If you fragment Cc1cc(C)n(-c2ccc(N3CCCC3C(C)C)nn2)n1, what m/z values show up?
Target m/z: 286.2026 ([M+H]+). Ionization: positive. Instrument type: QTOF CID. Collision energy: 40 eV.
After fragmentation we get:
m/z & 相対強度 \\
79.0302 & 7 \\
97.0767 & 11 \\
106.0408 & 8 \\
133.0644 & 7 \\
134.0728 & 8 \\
149.0829 & 10 \\
173.0829 & 5 \\
175.0993 & 7 \\
189.1102 & 6 \\
190.1099 & 88 \\
202.1096 & 100 \\
214.1096 & 9 \\
216.1251 & 6 \\
230.1412 & 8 \\
245.1771 & 9 \\
286.2032 & 77 \\
CCS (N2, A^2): 173.5
